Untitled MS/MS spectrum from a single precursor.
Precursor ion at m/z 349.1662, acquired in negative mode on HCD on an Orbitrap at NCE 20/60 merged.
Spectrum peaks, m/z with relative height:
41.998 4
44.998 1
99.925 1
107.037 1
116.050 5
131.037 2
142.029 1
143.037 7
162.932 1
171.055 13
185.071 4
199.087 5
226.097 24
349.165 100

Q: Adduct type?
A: [M-H]-
Q: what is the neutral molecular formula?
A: C20H22N4O2
Q: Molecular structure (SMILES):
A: COc1ccc(CN2CCN(C(=O)c3c[nH]c4ccccc34)CC2)cn1
Q: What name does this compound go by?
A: 3-{4-[(6-METHOXYPYRIDIN-3-YL)METHYL]PIPERAZINE-1-CARBONYL}-1H-INDOLE
